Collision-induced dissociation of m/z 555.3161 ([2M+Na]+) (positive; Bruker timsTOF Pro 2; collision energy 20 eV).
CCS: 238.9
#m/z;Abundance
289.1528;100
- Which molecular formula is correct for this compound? C14H22N2O3
- Compute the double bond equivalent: 5
